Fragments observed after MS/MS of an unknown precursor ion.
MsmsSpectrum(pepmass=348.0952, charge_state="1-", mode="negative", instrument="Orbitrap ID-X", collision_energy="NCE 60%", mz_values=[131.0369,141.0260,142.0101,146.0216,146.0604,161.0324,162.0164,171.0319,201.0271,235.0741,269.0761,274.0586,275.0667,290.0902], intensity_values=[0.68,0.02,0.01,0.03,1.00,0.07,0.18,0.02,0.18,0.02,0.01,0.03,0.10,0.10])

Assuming [M-H]-, what neutral mass results? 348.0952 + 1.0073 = 349.1025 Da.
43 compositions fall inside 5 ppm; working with C17H14F3N3O2 (-3.8 ppm; RDBE 11).
The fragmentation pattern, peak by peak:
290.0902 C15H11F3N3-, loss of C2H2O2
161.0324 C6H4F3N2-, loss of C11H9NO2
146.0604 C9H8NO-, loss of C8H5F3N2O
146.0216 C6H3F3N-, loss of C11H10N2O2
131.0369 C8H5NO-, loss of C9H8F3N2O
Structural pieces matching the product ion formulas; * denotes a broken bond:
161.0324 *Nc1ccc(C(F)(F)F)nc1
146.0604 *Oc1cccc2c1ccn2C
146.0216 *c1ccc(C(F)(F)F)nc1
131.0369 *Oc1cccc2c1ccn2*
Confirmed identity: EiM08-38345, C17H14F3N3O2, Cn1ccc2c(OCC(=O)Nc3ccc(C(F)(F)F)nc3)cccc21
